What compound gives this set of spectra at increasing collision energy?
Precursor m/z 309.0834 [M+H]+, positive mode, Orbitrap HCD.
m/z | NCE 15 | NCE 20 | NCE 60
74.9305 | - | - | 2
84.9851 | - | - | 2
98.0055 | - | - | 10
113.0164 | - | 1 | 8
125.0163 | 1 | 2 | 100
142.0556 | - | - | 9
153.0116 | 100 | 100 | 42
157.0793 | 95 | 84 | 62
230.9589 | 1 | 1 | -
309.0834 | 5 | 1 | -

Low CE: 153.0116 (C6H5N2OS+) most intense. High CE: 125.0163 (C5H5N2S+) most intense.
Assigned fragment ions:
157.0793 C7H13N2S+; 153.0116 C6H5N2OS+; 125.0163 C5H5N2S+
State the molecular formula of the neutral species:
C13H16N4OS2
Please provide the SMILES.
CC(C)(C)c1csc(NC(=O)CSc2ncccn2)n1
